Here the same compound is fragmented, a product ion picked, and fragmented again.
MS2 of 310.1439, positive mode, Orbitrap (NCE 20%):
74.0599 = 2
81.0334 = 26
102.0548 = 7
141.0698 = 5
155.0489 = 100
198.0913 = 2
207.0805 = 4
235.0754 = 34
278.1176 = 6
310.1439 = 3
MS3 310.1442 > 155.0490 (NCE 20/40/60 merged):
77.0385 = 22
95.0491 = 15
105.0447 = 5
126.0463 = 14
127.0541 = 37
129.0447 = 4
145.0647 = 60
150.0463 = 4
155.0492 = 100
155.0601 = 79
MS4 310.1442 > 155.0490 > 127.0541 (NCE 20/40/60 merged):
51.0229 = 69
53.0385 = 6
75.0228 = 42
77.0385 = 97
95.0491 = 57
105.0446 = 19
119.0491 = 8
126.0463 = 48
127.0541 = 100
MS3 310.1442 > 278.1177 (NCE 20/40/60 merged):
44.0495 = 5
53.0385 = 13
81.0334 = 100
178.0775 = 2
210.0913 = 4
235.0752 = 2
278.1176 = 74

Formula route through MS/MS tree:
C19H20NO3+ -(C8H13NO2)-> C11H7O+ -(CO)-> C10H7+
C19H20NO3+ -(CH4O)-> C18H16NO2+
What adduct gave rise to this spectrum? [M+H]+. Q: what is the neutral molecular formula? C19H19NO3. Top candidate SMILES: COCCN(Cc1ccoc1)C(=O)c1cccc2ccccc12.
